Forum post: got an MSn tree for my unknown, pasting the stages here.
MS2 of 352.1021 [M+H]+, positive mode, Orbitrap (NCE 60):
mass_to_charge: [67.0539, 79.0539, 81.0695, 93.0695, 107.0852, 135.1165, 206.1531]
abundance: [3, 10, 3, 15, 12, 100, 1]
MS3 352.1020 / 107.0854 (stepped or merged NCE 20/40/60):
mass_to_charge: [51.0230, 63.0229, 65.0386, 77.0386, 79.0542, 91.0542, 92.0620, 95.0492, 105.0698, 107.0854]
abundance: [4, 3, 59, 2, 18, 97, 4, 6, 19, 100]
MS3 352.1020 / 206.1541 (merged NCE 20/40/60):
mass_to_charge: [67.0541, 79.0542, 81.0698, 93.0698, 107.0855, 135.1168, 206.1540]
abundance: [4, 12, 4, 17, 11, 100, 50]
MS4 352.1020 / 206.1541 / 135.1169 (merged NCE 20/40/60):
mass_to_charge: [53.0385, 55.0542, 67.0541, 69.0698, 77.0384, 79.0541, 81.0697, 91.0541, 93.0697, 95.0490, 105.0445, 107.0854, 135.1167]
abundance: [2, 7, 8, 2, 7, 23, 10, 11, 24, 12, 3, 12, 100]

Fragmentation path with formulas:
C16H23BrN3O+, minus C8H12BrN3O gives C8H11+
C16H23BrN3O+, minus C3H3BrN2 gives C13H20NO+, minus C3H5NO gives C10H15+
1. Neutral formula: C16H22BrN3O
2. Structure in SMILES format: O=C(CCn1cc(Br)cn1)NC12CC3CC(CC(C3)C1)C2
